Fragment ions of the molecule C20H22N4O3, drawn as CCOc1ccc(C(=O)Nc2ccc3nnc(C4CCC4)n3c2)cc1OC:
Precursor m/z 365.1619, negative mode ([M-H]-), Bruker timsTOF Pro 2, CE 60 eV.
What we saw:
|mz|I [%]|ion|
|-----|-----|-----|
|79.0198|69||
|105.0231|100||
|107.0145|71||
|144.0570|89|C8H6N3-|
|159.0671|30|C8H7N4-|
|172.0881|26|C10H10N3-|
|185.0469|37|C9H5N4O-|
|236.0831|31||
|249.0564|39||
|279.0888|18|C15H11N4O2-|
|293.0675|29|C15H9N4O3-|
|307.0840|19|C16H11N4O3-|
Ion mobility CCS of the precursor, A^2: 201.1
